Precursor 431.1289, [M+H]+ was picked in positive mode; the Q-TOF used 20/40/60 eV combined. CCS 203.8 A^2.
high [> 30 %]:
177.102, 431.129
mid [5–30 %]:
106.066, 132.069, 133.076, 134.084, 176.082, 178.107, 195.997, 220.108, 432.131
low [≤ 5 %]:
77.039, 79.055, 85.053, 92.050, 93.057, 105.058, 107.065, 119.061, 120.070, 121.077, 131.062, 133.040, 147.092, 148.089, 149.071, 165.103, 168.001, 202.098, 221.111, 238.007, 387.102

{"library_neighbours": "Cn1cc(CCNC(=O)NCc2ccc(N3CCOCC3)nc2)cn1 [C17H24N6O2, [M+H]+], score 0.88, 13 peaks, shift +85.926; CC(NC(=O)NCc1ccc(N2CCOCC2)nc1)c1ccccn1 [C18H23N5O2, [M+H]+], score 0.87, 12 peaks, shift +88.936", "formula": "C21H20ClFN4O3", "fragments": "220.108 C11H14N3O2+, 177.102 C10H13N2O+, 133.076 C8H9N2+", "smiles": "c1ccc(Cl)c(-c2noc(C)c2C(=O)NCc2ccc(N3CCOCC3)nc2)c1F"}
